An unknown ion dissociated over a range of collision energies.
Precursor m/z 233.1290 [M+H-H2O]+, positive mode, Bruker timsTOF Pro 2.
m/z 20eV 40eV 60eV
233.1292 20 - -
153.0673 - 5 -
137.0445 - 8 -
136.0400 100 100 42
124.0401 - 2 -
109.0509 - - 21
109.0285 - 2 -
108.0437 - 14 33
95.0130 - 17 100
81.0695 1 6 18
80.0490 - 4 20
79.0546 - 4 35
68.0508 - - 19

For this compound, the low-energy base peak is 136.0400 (C7H6NO2+) and the high-energy base peak is 95.0130 (C5H3O2+).
fragments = 136.0400 C7H6NO2+, 109.0509 C6H7NO+, 108.0437 C6H6NO+, 95.0130 C5H3O2+, 81.0695 C6H9+, 80.0490 C5H6N+, 79.0546 C6H7+, 68.0508 C4H6N+
formula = C13H18N2O3
name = N-[(1-hydroxycyclopentyl)methyl]-1-methyl-6-oxo-1,6-dihydropyridine-3-carboxamide
smiles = Cn1cc(C(=O)NCC2(O)CCCC2)ccc1=O
